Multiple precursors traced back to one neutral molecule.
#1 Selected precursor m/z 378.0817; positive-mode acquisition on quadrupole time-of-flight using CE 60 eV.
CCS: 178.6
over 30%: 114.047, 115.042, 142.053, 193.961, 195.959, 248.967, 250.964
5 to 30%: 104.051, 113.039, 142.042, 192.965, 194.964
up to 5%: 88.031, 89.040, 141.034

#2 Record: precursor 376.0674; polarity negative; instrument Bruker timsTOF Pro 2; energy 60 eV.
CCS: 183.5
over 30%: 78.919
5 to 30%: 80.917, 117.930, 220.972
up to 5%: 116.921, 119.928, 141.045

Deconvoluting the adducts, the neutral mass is 377.0744 from 378.0817 as [M+H]+, 377.0747 from 376.0674 as [M-H]-.
1. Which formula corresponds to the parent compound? C17H20BrN3O2
2. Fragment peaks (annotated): from the [M-H]- precursor, 220.972 C9H6BrN2-, 141.045 C9H5N2-, 78.919 Br-
3. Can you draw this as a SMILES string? CCN(CC1CCOC1)C(=O)c1[nH]nc(-c2ccccc2)c1Br
